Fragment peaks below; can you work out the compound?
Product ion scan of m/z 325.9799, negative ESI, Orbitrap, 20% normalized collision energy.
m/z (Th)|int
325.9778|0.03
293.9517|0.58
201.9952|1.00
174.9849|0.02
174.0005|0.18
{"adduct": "[M-H]-", "formula": "C12H9NO6S2", "smiles": "c1(-c2cc3c(s2)C(O)=C(C(=O)OC)NS3(=O)=O)ccco1"}
